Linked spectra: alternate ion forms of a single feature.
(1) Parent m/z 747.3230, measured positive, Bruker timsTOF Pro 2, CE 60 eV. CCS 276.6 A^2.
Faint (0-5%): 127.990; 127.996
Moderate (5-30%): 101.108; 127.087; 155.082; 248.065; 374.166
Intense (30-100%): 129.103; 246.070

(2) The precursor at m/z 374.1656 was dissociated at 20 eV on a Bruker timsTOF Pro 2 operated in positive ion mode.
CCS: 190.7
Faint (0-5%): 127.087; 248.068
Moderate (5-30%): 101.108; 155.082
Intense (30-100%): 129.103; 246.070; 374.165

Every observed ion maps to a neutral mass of 373.1579 from 747.3230 as [2M+H]+; 373.1583 from 374.1656 as [M+H]+.
{"formula": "C18H23N5O2S", "fragments": "from the [M+H]+ precursor, 246.070 C12H12N3OS+, 155.082 C7H11N2O2+, 129.103 C6H13N2O+, 101.108 C5H13N2+", "smiles": "CN1CCCN(C(=O)Nc2nnc(C(C)(C)c3ccccc3)s2)CC1=O", "name": "4-methyl-3-oxo-N-[5-(2-phenylpropan-2-yl)-1,3,4-thiadiazol-2-yl]-1,4-diazepane-1-carboxamide"}
